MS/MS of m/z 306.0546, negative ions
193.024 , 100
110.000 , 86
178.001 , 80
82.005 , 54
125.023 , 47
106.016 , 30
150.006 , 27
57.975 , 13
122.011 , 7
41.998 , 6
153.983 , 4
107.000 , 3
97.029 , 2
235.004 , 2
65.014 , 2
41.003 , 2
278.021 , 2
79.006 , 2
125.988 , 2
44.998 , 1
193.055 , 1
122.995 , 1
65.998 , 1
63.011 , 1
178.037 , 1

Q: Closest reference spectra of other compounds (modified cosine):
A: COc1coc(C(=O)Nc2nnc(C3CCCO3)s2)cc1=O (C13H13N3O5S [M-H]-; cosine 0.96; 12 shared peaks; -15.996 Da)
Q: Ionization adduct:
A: [M-H]-
Q: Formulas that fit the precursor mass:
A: C11H15F2N3OS2 (-1.9 ppm), C13H13N3O4S (-2.6 ppm), C13H16ClF2NOS (+3.1 ppm), C21H9NO2 (-4.7 ppm); 29 CHNOPSFCl formulas within 5 ppm
Q: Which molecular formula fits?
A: C13H13N3O4S
Q: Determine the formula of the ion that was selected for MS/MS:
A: C13H12N3O4S-
Q: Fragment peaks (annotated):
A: 125.023 C6H5O3-; 41.998 CNO-
Q: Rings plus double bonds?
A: 9
Q: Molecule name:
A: N-(5-cyclobutyl-1,3,4-thiadiazol-2-yl)-5-methoxy-4-oxo-4H-pyran-2-carboxamide
Q: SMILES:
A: COc1coc(C(=O)Nc2nnc(C3CCC3)s2)cc1=O
Q: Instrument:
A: Orbitrap ID-X
Q: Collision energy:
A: 60% (normalized)
